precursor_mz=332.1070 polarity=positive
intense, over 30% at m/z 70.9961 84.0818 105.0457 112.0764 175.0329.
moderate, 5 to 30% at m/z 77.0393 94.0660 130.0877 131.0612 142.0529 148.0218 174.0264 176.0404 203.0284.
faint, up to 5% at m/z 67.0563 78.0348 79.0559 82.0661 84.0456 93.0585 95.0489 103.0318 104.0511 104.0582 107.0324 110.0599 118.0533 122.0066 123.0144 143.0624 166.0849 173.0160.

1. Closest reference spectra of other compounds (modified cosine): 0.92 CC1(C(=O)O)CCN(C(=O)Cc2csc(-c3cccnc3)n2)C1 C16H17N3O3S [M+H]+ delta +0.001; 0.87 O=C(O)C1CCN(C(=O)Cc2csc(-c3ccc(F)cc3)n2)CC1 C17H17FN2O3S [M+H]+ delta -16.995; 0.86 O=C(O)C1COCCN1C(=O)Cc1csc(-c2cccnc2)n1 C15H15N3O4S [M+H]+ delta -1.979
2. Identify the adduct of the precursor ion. [M+H]+
3. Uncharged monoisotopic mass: 331.0991
4. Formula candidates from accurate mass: C9H17N9OS2 (-0.1 ppm), C10H23Cl2N5OS (-0.9 ppm), C16H17N3O3S (+2.0 ppm), C14H19F2N3S2 (+2.7 ppm); 67 CHNOPSFCl formulas within 10 ppm
5. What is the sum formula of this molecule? C16H17N3O3S
6. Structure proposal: n1cccc(-c2nc(CC(=O)N3CCC(C(=O)O)CC3)cs2)c1
7. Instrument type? Bruker timsTOF Pro 2
8. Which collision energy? 60 eV
9. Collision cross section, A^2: 179.9
